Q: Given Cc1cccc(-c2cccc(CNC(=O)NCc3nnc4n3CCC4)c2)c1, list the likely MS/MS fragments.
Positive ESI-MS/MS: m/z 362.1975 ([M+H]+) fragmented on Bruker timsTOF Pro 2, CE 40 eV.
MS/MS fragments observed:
strong (>30%): 165.078 [C7H9N4O+] 122.072 [C6H8N3+] 139.099 [C6H11N4+]
medium (5-30%): 110.072 [C5H8N3+] 181.102 [C14H13+]
CCS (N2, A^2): 182.3
